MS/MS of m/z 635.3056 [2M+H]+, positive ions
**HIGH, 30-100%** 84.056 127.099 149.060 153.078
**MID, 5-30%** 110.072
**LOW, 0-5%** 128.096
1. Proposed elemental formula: C15H19N5O3
2. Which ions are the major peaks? 153.078 C6H9N4O+; 149.060 C9H9O2+; 127.099 C5H11N4+; 110.072 C5H8N3+; 84.056 C3H6N3+
3. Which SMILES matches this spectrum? CC(NC(=O)NCc1ccc2c(c1)OCCO2)c1nncn1C
4. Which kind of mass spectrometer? Bruker timsTOF Pro 2
5. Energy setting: 60 eV
6. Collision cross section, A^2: 237.6
